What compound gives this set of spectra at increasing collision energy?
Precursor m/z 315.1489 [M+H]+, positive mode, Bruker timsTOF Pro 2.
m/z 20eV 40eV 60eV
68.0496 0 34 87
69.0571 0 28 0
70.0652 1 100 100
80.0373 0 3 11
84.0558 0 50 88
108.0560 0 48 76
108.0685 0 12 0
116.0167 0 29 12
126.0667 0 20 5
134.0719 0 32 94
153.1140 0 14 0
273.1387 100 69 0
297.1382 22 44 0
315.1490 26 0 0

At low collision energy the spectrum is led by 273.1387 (C11H21N4O2S+); at high energy, 70.0652 (C4H8N+) takes over.
{"formula": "C13H22N4O3S", "smiles": "CCCCS(=O)(=O)N1CCC(n2ccc(NC(C)=O)n2)C1"}
